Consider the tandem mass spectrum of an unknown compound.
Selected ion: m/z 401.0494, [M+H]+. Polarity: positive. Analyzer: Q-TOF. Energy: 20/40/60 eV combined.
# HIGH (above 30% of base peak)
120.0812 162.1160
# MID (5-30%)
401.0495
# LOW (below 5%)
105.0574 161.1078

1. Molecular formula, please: C17H18Cl2N2O3S
2. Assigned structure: COc1c(S(=O)(=O)N2CCN(c3ccccc3)CC2)ccc(Cl)c1Cl
